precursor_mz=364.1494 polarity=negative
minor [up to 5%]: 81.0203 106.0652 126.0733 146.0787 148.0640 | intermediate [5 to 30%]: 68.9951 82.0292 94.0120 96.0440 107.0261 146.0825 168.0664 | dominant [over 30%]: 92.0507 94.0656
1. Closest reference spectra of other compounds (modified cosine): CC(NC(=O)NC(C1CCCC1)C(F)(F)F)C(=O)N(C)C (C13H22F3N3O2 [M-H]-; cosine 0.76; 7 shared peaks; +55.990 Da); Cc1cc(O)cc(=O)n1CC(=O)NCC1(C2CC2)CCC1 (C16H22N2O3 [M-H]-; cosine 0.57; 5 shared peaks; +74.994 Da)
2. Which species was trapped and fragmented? [M+HCOO]-
3. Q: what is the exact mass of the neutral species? 319.1508
4. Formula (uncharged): C14H20F3N3O2
5. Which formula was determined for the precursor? C15H21F3N3O4-
6. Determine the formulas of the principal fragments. 96.0440 C5H6NO-, 94.0656 C6H8N-, 92.0507 C6H6N-
7. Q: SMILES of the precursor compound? Cc1noc(C)c1CNC(=O)NC(C1CCCC1)C(F)(F)F
8. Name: 1-(1-cyclopentyl-2,2,2-trifluoroethyl)-3-[(3,5-dimethyl-1,2-oxazol-4-yl)methyl]urea
9. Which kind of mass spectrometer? Bruker timsTOF Pro 2
10. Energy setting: 60 eV
11. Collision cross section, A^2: 177.6
